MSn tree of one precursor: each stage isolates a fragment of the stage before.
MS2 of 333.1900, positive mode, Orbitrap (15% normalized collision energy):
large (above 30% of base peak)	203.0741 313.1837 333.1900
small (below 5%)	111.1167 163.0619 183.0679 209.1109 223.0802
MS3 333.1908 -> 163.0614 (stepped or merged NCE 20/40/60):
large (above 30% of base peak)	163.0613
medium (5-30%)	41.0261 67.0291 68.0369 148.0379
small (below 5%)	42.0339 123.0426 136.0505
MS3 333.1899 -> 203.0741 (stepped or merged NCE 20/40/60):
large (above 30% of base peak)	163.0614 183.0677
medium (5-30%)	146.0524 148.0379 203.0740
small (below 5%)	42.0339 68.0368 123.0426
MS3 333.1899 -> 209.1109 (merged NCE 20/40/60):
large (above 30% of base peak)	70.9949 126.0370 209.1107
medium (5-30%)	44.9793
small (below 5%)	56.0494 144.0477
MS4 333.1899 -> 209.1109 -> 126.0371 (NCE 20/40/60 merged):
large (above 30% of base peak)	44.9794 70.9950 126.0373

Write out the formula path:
C15H24F3N4O+ -(C8H15F)-> C7H9F2N4O+
Adduct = [M+H]+
Formula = C15H23F3N4O
Smiles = CC(C1CCCCC1)N(C)C(=O)Nc1cn(C)nc1C(F)(F)F
Name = 1-(1-cyclohexylethyl)-1-methyl-3-[1-methyl-3-(trifluoromethyl)-1H-pyrazol-4-yl]urea
